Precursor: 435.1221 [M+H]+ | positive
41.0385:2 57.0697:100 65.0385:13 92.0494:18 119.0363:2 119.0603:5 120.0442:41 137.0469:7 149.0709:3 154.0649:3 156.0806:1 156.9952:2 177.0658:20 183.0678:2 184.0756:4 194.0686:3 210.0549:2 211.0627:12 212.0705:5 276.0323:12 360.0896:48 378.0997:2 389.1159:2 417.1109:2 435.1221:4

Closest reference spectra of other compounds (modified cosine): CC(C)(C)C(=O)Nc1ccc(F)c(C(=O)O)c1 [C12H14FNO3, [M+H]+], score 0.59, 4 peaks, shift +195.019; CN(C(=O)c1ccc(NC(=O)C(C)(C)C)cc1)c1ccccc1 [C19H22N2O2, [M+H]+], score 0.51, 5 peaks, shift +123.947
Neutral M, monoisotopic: 434.1148
What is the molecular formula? C20H22N2O7S
For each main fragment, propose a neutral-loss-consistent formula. 360.0896 C18H18NO5S+, 177.0658 C9H9N2O2+, 120.0442 C7H6NO+, 92.0494 C6H6N+, 57.0697 C4H9+
Are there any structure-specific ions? 57.0697 = butyl cation
Class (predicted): Benzene and substituted derivatives / Benzoic acids and derivatives
Structure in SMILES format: CC(C)(C)C(=O)Oc1ccc(S(=O)(=O)Nc2ccccc2C(=O)NCC(=O)O)cc1
Proper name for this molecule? Sivelestat
Instrument: Orbitrap ID-X, MSn scans merged into one pseudo-MS2
Which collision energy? stepped or merged NCE 15/20/40/60
